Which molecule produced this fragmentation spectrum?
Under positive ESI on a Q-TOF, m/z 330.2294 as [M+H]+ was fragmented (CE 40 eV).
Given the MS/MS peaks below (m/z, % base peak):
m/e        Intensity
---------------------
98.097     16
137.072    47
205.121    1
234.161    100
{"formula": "C18H27N5O", "smiles": "CCCc1cc(C(=O)N2CCCCC2Cn2nc(C)cc2C)[nH]n1", "name": "2-[(3,5-dimethyl-1H-pyrazol-1-yl)methyl]-1-(3-propyl-1H-pyrazole-5-carbonyl)piperidine"}
